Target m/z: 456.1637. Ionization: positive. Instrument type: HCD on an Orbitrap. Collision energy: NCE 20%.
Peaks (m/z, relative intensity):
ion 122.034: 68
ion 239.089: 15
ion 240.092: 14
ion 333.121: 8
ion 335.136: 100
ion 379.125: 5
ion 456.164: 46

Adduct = [M+H]+
Formula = C23H20F3N5O2
Rdbe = 15
Class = Ethers
Smiles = O=C(Nc1cccnn1)N1CCC(=Cc2cccc(Oc3ccc(C(F)(F)F)cn3)c2)CC1
